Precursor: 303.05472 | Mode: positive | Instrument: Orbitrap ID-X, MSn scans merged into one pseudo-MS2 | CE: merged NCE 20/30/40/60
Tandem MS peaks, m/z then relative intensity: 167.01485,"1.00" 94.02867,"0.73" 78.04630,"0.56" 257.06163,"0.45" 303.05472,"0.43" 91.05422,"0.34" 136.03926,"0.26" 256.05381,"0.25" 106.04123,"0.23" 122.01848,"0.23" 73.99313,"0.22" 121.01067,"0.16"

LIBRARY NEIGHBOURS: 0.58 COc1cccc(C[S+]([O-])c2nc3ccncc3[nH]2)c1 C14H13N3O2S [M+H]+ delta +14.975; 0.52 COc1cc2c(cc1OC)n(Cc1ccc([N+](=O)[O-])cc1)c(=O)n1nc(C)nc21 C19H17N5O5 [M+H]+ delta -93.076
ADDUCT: [M+H]+
FORMULA: C13H10N4O3S
SMILES: O=[N+]([O-])c1ccc(CSc2n[nH]c(-c3ccco3)n2)cc1
